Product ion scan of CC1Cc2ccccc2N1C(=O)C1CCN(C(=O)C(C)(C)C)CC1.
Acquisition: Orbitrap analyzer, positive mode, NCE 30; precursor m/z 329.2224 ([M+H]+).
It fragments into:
strong (>30%): 57.070
medium (5-30%): 329.221 243.149 227.154 196.133 134.096 112.076 58.065
weak (<5%): 245.165 168.138 82.065
